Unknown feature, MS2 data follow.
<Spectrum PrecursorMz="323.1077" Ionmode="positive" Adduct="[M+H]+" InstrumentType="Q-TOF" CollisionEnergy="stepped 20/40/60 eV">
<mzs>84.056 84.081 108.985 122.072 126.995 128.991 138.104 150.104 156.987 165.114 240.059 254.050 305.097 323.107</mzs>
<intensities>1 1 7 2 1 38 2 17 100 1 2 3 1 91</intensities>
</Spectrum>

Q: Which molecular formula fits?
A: C15H16ClFN4O
Q: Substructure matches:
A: amide, benzene ring, piperidine, aryl fluoride, aryl chloride
Q: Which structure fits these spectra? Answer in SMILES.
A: Cc1nc(C2CCCCN2C(=O)c2cccc(F)c2Cl)n[nH]1
